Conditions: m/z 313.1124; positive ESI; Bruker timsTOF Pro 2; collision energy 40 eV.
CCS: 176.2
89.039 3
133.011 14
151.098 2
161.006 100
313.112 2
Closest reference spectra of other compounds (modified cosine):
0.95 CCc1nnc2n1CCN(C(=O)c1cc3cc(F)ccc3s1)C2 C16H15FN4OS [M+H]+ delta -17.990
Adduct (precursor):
[M+H]+
Mass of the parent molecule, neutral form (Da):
312.1045
Formula:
C16H16N4OS
Elemental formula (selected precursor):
C16H17N4OS+
Product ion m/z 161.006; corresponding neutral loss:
C7H12N4
Annotation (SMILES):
CCc1nnc2n1CCN(C(=O)c1cc3ccccc3s1)C2
